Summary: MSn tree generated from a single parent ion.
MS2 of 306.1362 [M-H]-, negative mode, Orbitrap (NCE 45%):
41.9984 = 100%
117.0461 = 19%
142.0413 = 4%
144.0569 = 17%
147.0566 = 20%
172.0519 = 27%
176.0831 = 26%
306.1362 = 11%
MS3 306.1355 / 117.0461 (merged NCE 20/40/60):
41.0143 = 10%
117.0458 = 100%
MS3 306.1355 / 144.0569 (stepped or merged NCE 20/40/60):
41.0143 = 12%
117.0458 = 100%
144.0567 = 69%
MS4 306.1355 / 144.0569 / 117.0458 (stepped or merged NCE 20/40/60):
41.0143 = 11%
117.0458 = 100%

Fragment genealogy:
C17H16N5O-, minus C10H11N3O gives C7H5N2-
C17H16N5O-, minus C9H10N2O gives C8H6N3-, minus CHN gives C7H5N2-
1. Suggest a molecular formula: C17H17N5O
2. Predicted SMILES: c1ccc2[nH]c(CNC(=O)c3cc(C)nc(C4CC4)n3)nc2c1
